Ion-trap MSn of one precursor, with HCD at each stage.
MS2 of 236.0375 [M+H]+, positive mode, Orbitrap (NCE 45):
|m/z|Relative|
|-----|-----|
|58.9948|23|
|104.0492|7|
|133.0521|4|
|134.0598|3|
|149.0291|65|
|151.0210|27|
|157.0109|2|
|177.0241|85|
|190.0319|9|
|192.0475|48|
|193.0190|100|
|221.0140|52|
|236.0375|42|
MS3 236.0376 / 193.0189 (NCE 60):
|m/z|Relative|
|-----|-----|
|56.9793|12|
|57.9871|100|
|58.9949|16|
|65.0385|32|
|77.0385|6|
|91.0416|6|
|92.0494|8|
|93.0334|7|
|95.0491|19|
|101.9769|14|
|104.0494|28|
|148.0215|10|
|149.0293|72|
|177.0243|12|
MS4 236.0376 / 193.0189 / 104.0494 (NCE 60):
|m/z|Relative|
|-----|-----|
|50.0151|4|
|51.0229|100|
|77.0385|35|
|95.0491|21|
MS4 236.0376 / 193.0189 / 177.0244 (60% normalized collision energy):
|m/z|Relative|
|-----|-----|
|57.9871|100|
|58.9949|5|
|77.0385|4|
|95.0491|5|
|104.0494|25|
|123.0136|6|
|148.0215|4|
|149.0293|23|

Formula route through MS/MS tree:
C11H10NO3S+, minus C2H3O gives C9H7NO2S+, minus O gives C9H7NOS+
Question: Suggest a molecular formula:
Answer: C11H9NO3S
Question: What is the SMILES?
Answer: COc1ccc(-c2ncc(C(=O)O)s2)cc1
